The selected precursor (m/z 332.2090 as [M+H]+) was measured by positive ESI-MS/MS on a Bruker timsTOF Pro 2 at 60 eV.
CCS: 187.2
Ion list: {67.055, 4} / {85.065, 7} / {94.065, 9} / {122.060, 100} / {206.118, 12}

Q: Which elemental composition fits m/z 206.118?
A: C12H16NO2+
Q: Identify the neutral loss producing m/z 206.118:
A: C5H10N4
Q: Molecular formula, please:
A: C17H25N5O2
Q: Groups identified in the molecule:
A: amide
Q: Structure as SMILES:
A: n1cnc(C(C)NC(=O)c2cc(C)n(C3CCCOC3)c2C)n1C
